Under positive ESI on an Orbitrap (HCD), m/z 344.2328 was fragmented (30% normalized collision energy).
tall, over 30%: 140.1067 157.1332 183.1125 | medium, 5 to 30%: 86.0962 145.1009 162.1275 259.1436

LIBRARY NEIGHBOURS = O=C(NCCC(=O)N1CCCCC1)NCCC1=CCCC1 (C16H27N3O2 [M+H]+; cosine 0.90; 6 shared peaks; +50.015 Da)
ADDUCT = [M+H]+
FORMULA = C20H29N3O2
SMILES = O=C(NCCC(=O)N1CCCCC1)NCC1CCCc2ccccc21
